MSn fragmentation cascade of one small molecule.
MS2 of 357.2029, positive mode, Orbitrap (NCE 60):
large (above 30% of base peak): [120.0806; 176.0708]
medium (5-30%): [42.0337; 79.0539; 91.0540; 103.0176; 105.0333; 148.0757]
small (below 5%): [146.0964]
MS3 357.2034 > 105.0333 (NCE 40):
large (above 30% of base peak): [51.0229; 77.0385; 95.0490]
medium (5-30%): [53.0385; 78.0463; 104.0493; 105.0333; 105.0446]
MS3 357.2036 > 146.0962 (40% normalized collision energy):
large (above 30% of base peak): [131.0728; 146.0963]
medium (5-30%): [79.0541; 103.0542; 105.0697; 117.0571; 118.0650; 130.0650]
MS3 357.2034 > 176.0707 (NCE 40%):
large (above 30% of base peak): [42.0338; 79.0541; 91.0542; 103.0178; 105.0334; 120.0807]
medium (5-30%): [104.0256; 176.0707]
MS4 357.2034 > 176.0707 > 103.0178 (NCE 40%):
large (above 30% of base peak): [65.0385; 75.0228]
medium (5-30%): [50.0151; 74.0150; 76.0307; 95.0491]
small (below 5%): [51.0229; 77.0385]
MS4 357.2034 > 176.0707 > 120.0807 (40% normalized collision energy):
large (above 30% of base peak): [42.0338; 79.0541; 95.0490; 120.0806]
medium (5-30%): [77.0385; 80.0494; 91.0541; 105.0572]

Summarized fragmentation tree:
C18H25N6O2+ -(C11H20N6O)-> C7H5O+
C18H25N6O2+ -(C8H13N5O2)-> C10H12N+
C18H25N6O2+ -(C8H15N5)-> C10H10NO2+ -(C3H7NO)-> C7H3O+
C18H25N6O2+ -(C8H15N5)-> C10H10NO2+ -(C2O2)-> C8H10N+
1. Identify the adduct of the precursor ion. [M+H]+
2. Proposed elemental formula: C18H24N6O2
3. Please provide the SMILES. CN(C)C(=O)c1ccc(C(=O)N2CCC(c3nc(N)n(C)n3)CC2)cc1
